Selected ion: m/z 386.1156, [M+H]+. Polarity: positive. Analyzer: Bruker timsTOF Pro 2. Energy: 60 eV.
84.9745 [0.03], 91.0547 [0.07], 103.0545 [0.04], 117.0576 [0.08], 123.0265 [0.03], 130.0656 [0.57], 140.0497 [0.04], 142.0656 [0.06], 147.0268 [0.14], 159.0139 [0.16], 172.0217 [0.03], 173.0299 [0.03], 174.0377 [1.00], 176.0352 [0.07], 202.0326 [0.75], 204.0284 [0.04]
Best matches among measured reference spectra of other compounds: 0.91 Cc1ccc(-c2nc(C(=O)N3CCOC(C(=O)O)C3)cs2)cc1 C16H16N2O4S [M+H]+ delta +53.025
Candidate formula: C17H18F3N3O2S
For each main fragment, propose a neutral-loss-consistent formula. 202.0326 C11H8NOS+; 174.0377 C10H8NS+; 159.0139 C9H5NS+
Proper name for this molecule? N,N-dimethyl-2-{1-[2-(4-methylphenyl)-1,3-thiazol-4-yl]-N-(2,2,2-trifluoroethyl)formamido}acetamide
Please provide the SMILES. Cc1ccc(-c2nc(C(=O)N(CC(=O)N(C)C)CC(F)(F)F)cs2)cc1
